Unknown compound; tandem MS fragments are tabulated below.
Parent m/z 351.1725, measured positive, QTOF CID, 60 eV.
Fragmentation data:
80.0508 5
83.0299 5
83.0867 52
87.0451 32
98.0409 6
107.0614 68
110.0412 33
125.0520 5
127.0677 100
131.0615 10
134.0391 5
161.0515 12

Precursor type [M+H]+; M(neutral) = 351.1725 - 1.0073 = 350.1652 Da.
Considering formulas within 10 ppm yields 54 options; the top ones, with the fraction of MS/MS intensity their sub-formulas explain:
C15H24F2N2O5 -0.3 ppm, 75%
C11H23FN8O2S +1.0 ppm, 80%
C18H23FN2O4 +3.0 ppm, 78%
C12H24FN6O3P +5.9 ppm, 76%
C15H27FN2O4S -6.7 ppm, 79%
Coverage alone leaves C18H23FN2O4 and C11H23FN8O2S tied. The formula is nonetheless C18H23FN2O4 (+3.0 ppm, RDBE 8).
Explained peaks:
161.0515 C9H6FN2+, loss of C9H18O4
127.0677 C6H8FN2+, loss of C12H16O4
125.0520 C6H6FN2+, loss of C12H18O4
110.0412 C6H5FN+, loss of C12H19NO4
87.0451 C4H7O2+, loss of C14H17FN2O2
83.0867 C6H11+, loss of C12H13FN2O4
Substructure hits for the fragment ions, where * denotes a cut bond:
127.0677 *Nc1ccc(F)c(N*)c1
125.0520 *Nc1ccc(F)c(N*)c1
87.0451 *C1COCCO1
83.0867 *C1CCCCC1
Taken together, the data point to O=C(Nc1cc(NC(=O)C2COCCO2)ccc1F)C1CCCCC1 (C18H23FN2O4).
